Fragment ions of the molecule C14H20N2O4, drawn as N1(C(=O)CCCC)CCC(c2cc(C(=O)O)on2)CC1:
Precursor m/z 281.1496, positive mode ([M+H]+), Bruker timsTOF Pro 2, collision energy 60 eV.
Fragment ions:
medium (5-30%): m/z 79.0550 93.0574 [C6H7N+] 106.0653 [C7H8N+] 123.0921 [C7H11N2+]
strong (>30%): m/z 77.0389 80.0500 [C5H6N+] 82.0657 [C5H8N+] 84.0812 [C5H10N+] 94.0656 [C6H8N+] 95.0731 [C6H9N+] 122.0604 [C7H8NO+] 151.0867 [C8H11N2O+]
Ion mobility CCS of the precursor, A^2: 170.5
